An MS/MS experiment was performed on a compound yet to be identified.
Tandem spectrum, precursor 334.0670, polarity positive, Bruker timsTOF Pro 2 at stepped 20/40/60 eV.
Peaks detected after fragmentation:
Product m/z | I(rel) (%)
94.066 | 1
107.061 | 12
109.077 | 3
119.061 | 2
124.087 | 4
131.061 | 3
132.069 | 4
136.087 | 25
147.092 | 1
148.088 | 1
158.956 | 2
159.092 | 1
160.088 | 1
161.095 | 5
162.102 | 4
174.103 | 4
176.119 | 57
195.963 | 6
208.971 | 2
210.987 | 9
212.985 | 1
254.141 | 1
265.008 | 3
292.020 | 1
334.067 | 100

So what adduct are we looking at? [M+H]+
Mass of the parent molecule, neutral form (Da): 333.0589
Determine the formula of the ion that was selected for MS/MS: C14H17BrN5+
Base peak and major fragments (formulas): 210.987 C8H8BrN2+; 195.963 C7H5BrN2+; 176.119 C10H14N3+; 162.102 C9H12N3+; 161.095 C9H11N3+; 136.087 C7H10N3+; 124.087 C6H10N3+; 107.061 C6H7N2+
Molecular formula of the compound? C14H16BrN5
Canonical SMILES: Cc1cc(C)nc(N2CCCC2c2ncc(Br)cn2)n1
